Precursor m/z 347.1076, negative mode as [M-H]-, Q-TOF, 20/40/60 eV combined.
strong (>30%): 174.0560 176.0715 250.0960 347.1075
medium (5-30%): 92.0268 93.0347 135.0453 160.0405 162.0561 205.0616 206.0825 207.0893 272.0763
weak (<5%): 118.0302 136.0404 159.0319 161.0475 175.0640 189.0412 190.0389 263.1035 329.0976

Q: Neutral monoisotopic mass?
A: 348.1144
Q: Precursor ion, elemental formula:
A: C17H19N2O4S-
Q: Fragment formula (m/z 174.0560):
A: C10H8NO2-
Q: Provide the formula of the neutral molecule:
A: C17H20N2O4S
Q: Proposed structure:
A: CC(COC)(NC(=O)c1cccc(OCc2cccs2)c1)C(N)=O
